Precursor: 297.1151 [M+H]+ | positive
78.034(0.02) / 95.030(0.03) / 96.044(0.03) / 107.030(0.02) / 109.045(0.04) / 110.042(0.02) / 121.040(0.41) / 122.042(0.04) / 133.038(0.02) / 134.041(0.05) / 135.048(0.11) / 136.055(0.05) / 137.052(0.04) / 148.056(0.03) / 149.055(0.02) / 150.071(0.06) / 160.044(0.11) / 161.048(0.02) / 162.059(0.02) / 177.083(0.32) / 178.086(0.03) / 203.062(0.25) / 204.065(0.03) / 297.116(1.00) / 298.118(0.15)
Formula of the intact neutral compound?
C16H13FN4O
Identify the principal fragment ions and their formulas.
203.062 C11H8FN2O+, 177.083 C10H10FN2+, 160.044 C9H5FN2+, 121.040 C6H5N2O+, 109.045 C7H6F+
Seeing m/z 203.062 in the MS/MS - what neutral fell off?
C5H6N2
Fingerprint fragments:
109.045 = fluorobenzyl
Resolved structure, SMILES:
Cc1cc(C(=O)Nc2cccnc2)nn1-c1ccc(F)cc1
Instrument:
Bruker timsTOF Pro 2
Energy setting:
stepped 20/40/60 eV
CCS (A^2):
176.4
